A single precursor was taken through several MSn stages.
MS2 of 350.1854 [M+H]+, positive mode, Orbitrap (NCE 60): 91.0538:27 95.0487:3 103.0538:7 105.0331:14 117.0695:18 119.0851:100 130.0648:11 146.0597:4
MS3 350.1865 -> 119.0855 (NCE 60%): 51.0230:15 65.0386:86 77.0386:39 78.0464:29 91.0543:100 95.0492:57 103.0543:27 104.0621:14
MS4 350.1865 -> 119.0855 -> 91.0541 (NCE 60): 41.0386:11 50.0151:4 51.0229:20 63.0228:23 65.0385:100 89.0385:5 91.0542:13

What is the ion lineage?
C21H24N3O2+ -(C12H13N3O2)-> C9H11+ -(C2H4)-> C7H7+
formula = C21H23N3O2
smiles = Cc1ccc(C(C)N(C)C(=O)NCc2cc(-c3ccccc3)on2)cc1
